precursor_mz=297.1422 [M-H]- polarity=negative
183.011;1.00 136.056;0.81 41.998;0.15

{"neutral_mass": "298.1493", "candidate_formulas": "C15H20F2N2O2 (+0.6 ppm), C16H24FO2P (-1.1 ppm), C10H21ClF2N6 (+3.5 ppm); 15 CHNOPSFCl formulas within 5 ppm", "formula": "C15H20F2N2O2", "rdbe": "6", "smiles": "CC1(C)OCCC1NC(=O)NCc1ccc(C(F)F)cc1", "instrument": "Orbitrap ID-X", "collision_energy": "NCE 60"}
